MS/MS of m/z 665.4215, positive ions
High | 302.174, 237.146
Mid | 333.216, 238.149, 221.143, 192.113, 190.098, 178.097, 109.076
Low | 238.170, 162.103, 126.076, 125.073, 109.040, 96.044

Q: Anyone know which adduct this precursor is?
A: [2M+H]+
Q: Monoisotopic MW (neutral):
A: 332.2073
Q: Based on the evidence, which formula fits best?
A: C15H24N8O
Q: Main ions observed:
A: 333.216 C15H25N8O+, 302.174 C14H20N7O+, 237.146 C10H17N6O+, 190.098 C10H12N3O+, 109.076 C6H9N2+
Q: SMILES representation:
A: CCCn1nnnc1CNC1CC(=O)N(C)C1c1cnn(C)c1C
Q: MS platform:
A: Bruker timsTOF Pro 2
Q: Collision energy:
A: 40 eV
Q: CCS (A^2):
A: 257.9
